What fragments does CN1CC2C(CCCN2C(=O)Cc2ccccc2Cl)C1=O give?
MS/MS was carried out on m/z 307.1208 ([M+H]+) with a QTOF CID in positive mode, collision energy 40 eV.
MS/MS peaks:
84.081; 28 C5H10N+ | 89.039; 20 C7H5+ | 96.045; 21 C5H6NO+ | 96.081; 47 C6H10N+ | 110.061; 24 C6H8NO+ | 124.076; 52 C7H10NO+ | 125.016; 1000 C7H6Cl+ | 126.092; 93 C7H12NO+ | 138.092; 98 C8H12NO+ | 155.118; 438 C8H15N2O+
CCS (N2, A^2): 169.1
